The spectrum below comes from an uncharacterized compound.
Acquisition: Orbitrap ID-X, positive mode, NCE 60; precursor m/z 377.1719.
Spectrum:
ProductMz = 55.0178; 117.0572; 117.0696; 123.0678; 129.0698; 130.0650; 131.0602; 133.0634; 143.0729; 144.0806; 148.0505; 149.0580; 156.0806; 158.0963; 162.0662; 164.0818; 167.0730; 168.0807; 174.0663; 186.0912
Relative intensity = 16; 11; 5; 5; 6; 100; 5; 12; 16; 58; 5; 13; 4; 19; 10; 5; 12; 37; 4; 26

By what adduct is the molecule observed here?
[M+H]+
Exact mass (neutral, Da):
376.1648
Which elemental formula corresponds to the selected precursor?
C20H21N6O2+
Can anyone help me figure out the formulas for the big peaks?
168.0807 C12H10N+, 144.0806 C10H10N+, 130.0650 C9H8N+
Give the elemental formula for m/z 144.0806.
C10H10N+
Neutral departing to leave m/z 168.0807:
C8H11N5O2
Any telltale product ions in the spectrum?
130.0650 = indolylmethyl (quinolinium)
Which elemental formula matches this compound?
C20H20N6O2
rdbe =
14
Substructures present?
amide; methoxy; benzene ring; indole
Best-matching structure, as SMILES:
COc1ccc(NC(=O)CCCc2c[nH]c3ccccc23)cc1-n1cnnn1
Which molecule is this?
4-(1H-indol-3-yl)-N-[4-methoxy-3-(1H-tetrazol-1-yl)phenyl]butanamide
